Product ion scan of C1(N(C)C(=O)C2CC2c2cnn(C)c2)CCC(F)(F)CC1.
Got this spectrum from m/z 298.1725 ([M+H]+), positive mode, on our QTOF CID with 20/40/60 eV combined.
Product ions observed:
MZ | norm. int. | ion
77.039 | 5 | C6H5+
79.055 | 6 | C6H7+
80.050 | 6 | 
93.053 | 3 | C4H7F2+
94.066 | 9 | C6H8N+
95.064 | 2 | 
98.060 | 4 | C5H8NO+
99.061 | 9 | C6H8F+
105.046 | 3 | 
106.057 | 2 | C5H8F2+
107.061 | 3 | 
121.076 | 22 | C7H9N2+
122.075 | 4 | 
149.071 | 22 | C8H9N2O+
180.114 | 6 | C9H14N3O+
278.167 | 14 | C15H21FN3O+
298.174 | 100 | C15H22F2N3O+
